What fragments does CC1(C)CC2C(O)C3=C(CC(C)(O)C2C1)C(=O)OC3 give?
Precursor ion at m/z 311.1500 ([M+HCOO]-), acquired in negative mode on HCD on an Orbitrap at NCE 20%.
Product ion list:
44.9977=100 = CHO2-, 221.1538=5 = C14H21O2-, 265.1432=23
